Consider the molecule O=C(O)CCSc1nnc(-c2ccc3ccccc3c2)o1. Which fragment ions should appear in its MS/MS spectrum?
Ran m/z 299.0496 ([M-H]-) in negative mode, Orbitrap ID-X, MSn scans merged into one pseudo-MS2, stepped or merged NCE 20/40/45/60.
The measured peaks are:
large (over 30%) | 57.9751 195.0561 [C12H7N2O-] 227.0285 [C12H7N2OS-]
medium (5 to 30%) | 41.9984
small (up to 5%) | 79.9567 [O3S-] 152.0505
